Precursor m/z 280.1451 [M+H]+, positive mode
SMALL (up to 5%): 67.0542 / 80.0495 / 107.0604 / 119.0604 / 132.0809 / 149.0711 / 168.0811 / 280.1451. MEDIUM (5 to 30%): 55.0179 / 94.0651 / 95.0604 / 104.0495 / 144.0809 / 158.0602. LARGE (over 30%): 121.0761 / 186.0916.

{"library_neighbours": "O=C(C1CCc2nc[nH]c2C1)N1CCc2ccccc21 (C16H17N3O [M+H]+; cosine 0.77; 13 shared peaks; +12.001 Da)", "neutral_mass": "279.1372", "candidate_formulas": "C9H19ClFN7 (+1.3 ppm), C17H17N3O (+2.4 ppm), C7H15F2N9O (+3.8 ppm), C7H18FN9S (-4.2 ppm); 9 CHNOPSFCl formulas within 5 ppm", "formula": "C17H17N3O", "fragments": "186.0916 C12H12NO+, 158.0602 C10H8NO+, 144.0809 C10H10N+, 121.0761 C7H9N2+, 55.0179 C3H3O+", "class": "Organoheterocyclic compounds > Indoles and derivatives > N-alkylindoles", "smiles": "Cn1cc(C(=O)C2CCc3nc[nH]c3C2)c2ccccc21", "name": "Ramosetron", "instrument": "Orbitrap ID-X", "collision_energy": "45% (normalized)"}
